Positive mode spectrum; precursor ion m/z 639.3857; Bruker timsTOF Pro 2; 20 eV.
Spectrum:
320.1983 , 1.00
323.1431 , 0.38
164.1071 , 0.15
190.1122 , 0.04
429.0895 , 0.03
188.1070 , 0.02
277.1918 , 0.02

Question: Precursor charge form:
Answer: [2M+H]+
Question: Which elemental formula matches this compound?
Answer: C17H25N3O3
Question: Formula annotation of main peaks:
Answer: 320.1983 C17H26N3O3+, 164.1071 C10H14NO+
Question: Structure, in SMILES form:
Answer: CCC(C)C(NC(N)=O)C(=O)N1Cc2ccccc2OCC1C
